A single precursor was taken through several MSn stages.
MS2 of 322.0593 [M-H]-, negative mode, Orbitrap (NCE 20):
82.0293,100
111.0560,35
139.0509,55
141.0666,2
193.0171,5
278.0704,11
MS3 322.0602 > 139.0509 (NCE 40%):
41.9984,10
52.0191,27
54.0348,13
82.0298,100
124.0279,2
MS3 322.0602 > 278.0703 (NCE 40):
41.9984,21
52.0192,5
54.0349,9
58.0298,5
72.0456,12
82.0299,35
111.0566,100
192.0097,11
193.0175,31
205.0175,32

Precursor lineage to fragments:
C14H13ClN3O4- -(C8H6ClNO2)-> C6H7N2O2-
C14H13ClN3O4- -(CO2)-> C13H13ClN3O2-
Best-fit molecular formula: C14H14ClN3O4
Enter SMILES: CN1N=C(C(=O)NC(C(=O)O)c2ccc(Cl)cc2)CCC1=O
